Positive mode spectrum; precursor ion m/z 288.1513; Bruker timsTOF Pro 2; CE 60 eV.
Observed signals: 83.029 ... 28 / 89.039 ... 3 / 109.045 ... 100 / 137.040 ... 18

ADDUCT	[M+H]+
PRECURSOR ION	C16H19FN3O+
FRAGMENTS	137.040 C8H6FO+; 109.045 C7H6F+
FORMULA	C16H18FN3O
SMILES	Cc1ccc(C(=O)N2CCCC(c3ccn[nH]3)C2)cc1F
NAME	1-(3-fluoro-4-methylbenzoyl)-3-(1H-pyrazol-5-yl)piperidine
